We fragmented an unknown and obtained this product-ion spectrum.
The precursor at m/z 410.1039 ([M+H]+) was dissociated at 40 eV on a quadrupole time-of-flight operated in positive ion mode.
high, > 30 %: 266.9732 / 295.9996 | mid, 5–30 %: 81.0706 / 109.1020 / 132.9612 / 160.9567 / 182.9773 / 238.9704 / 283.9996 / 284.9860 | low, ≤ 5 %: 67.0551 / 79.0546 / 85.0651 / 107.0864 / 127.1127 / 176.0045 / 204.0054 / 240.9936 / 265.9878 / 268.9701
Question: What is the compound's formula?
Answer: C19H21Cl2N3O3
Question: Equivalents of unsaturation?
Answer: 10
Question: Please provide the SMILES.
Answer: CC1(CCCO)CCCN1C(=O)c1ccc(Oc2cccc(Cl)c2Cl)nn1
Question: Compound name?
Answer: 3-{1-[6-(2,3-dichlorophenoxy)pyridazine-3-carbonyl]-2-methylpyrrolidin-2-yl}propan-1-ol
